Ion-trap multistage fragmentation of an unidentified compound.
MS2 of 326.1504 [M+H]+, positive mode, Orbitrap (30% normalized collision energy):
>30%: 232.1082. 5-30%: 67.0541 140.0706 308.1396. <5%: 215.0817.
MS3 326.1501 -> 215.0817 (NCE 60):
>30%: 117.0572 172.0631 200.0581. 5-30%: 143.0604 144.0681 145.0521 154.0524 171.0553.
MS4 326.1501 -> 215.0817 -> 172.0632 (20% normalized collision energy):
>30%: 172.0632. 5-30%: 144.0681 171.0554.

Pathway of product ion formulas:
C18H20N3O3+ -(C6H9NO)-> C12H11N2O2+ -(C2H3O)-> C10H8N2O+
1. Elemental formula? C18H19N3O3
2. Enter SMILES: COc1cccc(Cn2cccc(NC(=O)C3CC=CC3)c2=O)n1
